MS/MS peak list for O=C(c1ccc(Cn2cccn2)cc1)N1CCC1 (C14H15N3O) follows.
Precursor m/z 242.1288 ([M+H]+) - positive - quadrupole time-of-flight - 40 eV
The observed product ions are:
157.0773 / 17 [C10H9N2+]
146.0976 / 100 [C10H12N+]
146.0609 / 13 [C9H8NO+]
118.0661 / 97 [C8H8N+]
118.0422 / 23
105.0343 / 13 [C7H5O+]
91.0546 / 16 [C7H7+]
90.0472 / 19 [C7H6+]
Collision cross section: 159.7
